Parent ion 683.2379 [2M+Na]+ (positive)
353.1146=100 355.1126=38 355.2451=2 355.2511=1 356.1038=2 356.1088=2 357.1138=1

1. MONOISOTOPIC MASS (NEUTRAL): 330.1247
2. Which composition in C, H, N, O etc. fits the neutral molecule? C17H19ClN4O
3. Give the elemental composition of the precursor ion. C34H38Cl2N8NaO2+
4. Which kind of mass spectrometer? Bruker timsTOF Pro 2
5. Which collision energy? 20/40/60 eV combined
6. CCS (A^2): 277.1
